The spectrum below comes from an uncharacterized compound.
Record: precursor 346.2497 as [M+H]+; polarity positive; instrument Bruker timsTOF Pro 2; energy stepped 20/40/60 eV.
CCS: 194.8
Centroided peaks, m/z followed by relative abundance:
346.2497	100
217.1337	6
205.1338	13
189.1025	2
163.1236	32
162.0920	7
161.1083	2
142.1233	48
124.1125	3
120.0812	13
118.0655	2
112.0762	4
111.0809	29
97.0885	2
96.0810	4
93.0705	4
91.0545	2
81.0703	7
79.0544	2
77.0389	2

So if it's [M+H]+, the molecule itself is 346.2497 - 1.0073 = 345.2424 Da.
Neutral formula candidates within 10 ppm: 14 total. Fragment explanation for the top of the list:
C17H32FN3O3 -1.0 ppm, 56%
C20H31N3O2 +2.3 ppm, 100%
C18H36NO3P -2.5 ppm, 56%
C13H28FN9O +6.8 ppm, 82%
C17H35N3O2S -7.5 ppm, 56%
In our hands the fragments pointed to C20H31N3O2: +2.3 ppm, RDBE 7.
Product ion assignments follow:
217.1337 C13H17N2O+, loss of C7H15NO
205.1338 C12H17N2O+, loss of C8H15NO
163.1236 C10H15N2+, loss of C10H17NO2
162.0920 C10H12NO+, loss of C10H20N2O
142.1233 C8H16NO+, loss of C12H16N2O
120.0812 C8H10N+, loss of C12H22N2O2
112.0762 C6H10NO+, loss of C14H22N2O
111.0809 C7H11O+, loss of C13H21N3O
81.0703 C6H9+, loss of C14H23N3O2
Substructures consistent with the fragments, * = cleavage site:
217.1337 *CCC(=O)N1CCN(c2ccccc2)CC1
205.1338 *CC(=O)N1CCN(c2ccccc2)CC1
163.1236 *N1CCN(c2ccccc2)CC1
142.1233 *CNCC1(C)CCOCC1
Result: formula C20H31N3O2, SMILES CC1(CNCCC(=O)N2CCN(c3ccccc3)CC2)CCOCC1
